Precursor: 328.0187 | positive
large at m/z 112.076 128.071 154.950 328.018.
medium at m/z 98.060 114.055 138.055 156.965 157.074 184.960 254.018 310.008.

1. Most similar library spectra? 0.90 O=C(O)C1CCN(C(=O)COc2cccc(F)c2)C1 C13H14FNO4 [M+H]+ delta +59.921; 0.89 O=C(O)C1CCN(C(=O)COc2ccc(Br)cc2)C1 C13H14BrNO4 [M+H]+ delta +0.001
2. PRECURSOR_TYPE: [M+H]+
3. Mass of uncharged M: 327.0106
4. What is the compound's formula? C13H14BrNO4
5. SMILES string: O=C(O)C1CCN(C(=O)COc2cccc(Br)c2)C1
6. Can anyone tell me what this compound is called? 1-[2-(3-bromophenoxy)acetyl]pyrrolidine-3-carboxylic acid
7. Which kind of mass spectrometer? Bruker timsTOF Pro 2
8. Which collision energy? 20/40/60 eV combined
9. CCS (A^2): 169.5
